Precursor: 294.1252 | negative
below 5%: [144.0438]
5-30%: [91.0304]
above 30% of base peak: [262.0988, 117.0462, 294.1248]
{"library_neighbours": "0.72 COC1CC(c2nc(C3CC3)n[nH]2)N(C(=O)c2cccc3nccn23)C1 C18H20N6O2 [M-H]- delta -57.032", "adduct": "[M-H]-", "formula": "C17H17N3O2", "rdbe": "11", "smiles": "COCCc1ccccc1NC(=O)c1ccc2nccn2c1", "instrument": "Bruker timsTOF Pro 2", "collision_energy": "20/40/60 eV combined", "ccs": "170.7"}
